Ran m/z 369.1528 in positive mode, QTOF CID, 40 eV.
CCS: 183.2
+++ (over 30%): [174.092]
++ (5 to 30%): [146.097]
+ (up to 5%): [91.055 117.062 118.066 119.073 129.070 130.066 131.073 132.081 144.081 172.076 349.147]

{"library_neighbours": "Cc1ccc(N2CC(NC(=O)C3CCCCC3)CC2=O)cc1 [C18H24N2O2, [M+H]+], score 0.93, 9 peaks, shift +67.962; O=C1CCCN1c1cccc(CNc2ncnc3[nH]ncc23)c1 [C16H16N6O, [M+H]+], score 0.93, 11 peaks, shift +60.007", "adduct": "[M+H]+", "formula": "C20H18F2N4O", "fragments": "174.092 C11H12NO+", "smiles": "O=C1CCCN1c1cccc(CNc2nc(C(F)F)nc3ccccc23)c1"}
